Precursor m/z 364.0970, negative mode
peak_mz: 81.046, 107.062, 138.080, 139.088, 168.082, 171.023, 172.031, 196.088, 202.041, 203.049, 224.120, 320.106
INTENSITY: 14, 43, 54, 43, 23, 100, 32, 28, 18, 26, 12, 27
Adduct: [M-H]-
Candidate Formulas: C16H19N3O5S (-0.7 ppm), C13H23ClF3NO3S (+1.0 ppm), C16H17ClFN5O2 (-3.3 ppm), C22H14F3NO (+4.2 ppm); 109 CHNOPSFCl formulas within 10 ppm
Formula: C16H19N3O5S
Fragments: 172.031 C6H8N2O2S-, 171.023 C6H7N2O2S-, 139.088 C7H11N2O-, 138.080 C7H10N2O-, 107.062 C6H7N2-
Name: 1-{[1-(methoxymethyl)-3,5-dimethyl-1H-pyrazol-4-yl]sulfonyl}-2,3-dihydro-1H-indole-7-carboxylic acid
Smiles: COCn1nc(C)c(S(=O)(=O)N2CCc3cccc(C(=O)O)c32)c1C
Instrument: Bruker timsTOF Pro 2
Collision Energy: 40 eV
Ccs: 186.5
